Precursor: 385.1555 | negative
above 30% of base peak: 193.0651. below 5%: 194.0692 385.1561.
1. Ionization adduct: [M-H]-
2. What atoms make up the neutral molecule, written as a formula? C16H26N4O5S
3. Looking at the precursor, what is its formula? C16H25N4O5S-
4. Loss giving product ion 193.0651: C10H12N2O2
5. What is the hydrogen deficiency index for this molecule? 6
6. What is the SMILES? Cc1cnc(OC(C)C)c(NC(=O)N2CCOCC2CNS(C)(=O)=O)c1
7. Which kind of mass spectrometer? Bruker timsTOF Pro 2
8. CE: 20 eV
9. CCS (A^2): 190.4
